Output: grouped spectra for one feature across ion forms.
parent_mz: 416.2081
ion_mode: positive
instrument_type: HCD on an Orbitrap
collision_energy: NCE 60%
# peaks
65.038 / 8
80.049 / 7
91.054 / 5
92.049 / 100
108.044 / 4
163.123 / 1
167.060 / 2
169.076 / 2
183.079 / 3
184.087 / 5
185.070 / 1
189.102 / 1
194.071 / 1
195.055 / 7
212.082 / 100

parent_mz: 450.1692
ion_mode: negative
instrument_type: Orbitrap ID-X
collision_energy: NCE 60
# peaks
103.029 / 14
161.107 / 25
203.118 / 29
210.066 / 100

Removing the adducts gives 415.2008 from 416.2081 as [M+H]+; 415.1998 from 450.1692 as [M+Cl]-.
Molecular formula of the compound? C24H25N5O2. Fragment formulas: from the [M+H]+ precursor, 212.082 C12H10N3O+; 195.055 C12H7N2O+; 184.087 C11H10N3+; 92.049 C6H6N+; 80.049 C5H6N+. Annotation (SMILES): CC(=O)N1CC(C)(C)c2ccc(NC(=O)c3cccnc3NCc3ccncc3)cc21.
